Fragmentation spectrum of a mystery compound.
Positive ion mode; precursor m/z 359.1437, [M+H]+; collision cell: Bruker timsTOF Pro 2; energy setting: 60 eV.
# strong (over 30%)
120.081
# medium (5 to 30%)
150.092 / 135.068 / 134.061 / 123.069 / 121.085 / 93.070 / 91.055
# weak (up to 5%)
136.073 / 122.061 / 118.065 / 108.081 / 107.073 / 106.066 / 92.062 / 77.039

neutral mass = 358.1351
precursor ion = C19H23N2O3S+
fragments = 135.068 C8H9NO+, 134.061 C8H8NO+, 120.081 C8H10N+
diagnostic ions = 77.039 = phenyl
formula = C19H22N2O3S
rdbe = 10
groups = amide; methoxy; thioether; benzene ring
smiles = COc1ccc(C)cc1NC(=O)CSCC(=O)Nc1ccc(C)cc1
name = N-(2-methoxy-5-methylphenyl)-2-({[(4-methylphenyl)carbamoyl]methyl}sulfanyl)acetamide
